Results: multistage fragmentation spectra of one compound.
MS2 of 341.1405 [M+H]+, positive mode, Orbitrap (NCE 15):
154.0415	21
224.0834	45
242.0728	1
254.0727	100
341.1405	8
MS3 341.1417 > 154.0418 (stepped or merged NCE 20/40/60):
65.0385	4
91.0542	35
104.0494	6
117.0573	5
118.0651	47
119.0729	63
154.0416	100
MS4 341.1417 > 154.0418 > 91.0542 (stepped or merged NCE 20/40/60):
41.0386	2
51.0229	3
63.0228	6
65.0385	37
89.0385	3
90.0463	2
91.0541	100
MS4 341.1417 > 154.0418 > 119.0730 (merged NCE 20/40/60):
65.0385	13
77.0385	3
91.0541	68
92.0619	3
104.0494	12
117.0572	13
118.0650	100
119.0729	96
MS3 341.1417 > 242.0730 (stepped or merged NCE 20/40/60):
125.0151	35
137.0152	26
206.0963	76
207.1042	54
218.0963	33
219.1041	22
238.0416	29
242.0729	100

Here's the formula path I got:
C20H22ClN2O+ -(C12H13NO)-> C8H9ClN+ -(CH2ClN)-> C7H7+
C20H22ClN2O+ -(C12H13NO)-> C8H9ClN+ -(Cl)-> C8H9N+
C20H22ClN2O+ -(C5H9NO)-> C15H13ClN+
FORMULA	C20H21ClN2O
CLASS	Indoles
SMILES	c1cccc2[nH]cc(C(CNC(=O)C(C)C)c3ccccc3Cl)c12
